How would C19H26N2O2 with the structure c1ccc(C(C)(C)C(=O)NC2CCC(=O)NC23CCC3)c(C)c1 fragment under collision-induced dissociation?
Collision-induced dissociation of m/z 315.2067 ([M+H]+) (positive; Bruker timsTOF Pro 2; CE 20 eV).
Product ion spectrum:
105.070:7 133.102:100 138.092:18 155.118:83 315.207:60
